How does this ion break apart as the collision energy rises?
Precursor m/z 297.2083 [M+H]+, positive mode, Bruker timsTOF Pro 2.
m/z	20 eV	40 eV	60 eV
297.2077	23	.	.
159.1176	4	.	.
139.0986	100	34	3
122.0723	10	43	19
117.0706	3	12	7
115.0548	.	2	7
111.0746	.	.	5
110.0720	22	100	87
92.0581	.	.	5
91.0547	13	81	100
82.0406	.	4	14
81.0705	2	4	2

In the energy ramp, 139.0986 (C6H11N4+) starts as the base peak and 91.0547 (C7H7+) ends as it.
- Which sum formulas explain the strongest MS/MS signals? 139.0986 C6H11N4+; 122.0723 C6H8N3+; 117.0706 C9H9+; 110.0720 C5H8N3+; 91.0547 C7H7+; 82.0406 C3H4N3+
- Anyone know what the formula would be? C18H24N4
- Structure, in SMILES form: c1ccc(C(CC2CCC2)NCc2nnc3n2CCC3)cc1
